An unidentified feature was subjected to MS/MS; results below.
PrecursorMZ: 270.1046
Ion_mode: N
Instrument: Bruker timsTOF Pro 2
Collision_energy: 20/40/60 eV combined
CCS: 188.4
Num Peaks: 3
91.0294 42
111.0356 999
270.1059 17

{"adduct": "[M-H]-", "formula": "C15H14FN3O", "name": "1-(3-fluoropyridin-4-yl)-3-(2-phenylcyclopropyl)urea", "smiles": "O=C(Nc1ccncc1F)NC1CC1c1ccccc1"}
